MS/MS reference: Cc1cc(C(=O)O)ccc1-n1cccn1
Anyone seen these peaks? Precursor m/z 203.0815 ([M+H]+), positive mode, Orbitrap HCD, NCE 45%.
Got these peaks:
msms = [(79.0540, 159, "C6H7+"), (91.0540, 586, "C7H7+"), (95.0490, 78, "C6H7O+"), (105.0697, 237), (107.0490, 254, "C7H7O+"), (109.0646, 95, "C7H9O+"), (115.0541, 142), (117.0571, 999), (118.0650, 172), (130.0650, 239), (131.0728, 69), (132.0806, 569), (135.0439, 96, "C8H7O2+"), (142.0524, 80, "C9H6N2+"), (144.0681, 92, "C9H8N2+"), (157.0760, 199, "C10H9N2+"), (158.0837, 91, "C10H10N2+"), (159.0915, 446, "C10H11N2+"), (185.0709, 92, "C11H9N2O+"), (203.0815, 185, "C11H11N2O2+")]
